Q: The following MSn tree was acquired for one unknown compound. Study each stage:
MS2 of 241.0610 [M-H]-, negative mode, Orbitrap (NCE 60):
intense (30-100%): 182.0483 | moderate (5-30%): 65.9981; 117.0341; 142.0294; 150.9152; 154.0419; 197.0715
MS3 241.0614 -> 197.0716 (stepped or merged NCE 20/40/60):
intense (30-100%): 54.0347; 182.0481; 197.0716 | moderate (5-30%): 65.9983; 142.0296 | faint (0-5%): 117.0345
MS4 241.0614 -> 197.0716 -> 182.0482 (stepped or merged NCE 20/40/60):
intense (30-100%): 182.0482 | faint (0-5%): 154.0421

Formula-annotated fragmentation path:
C13H9N2O3- -(CO2)-> C12H9N2O- -(CH3)-> C11H6N2O-
From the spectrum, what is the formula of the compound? C13H10N2O3
Structure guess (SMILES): c1(C(=O)O)cn(C)nc1-c1coc2ccccc12
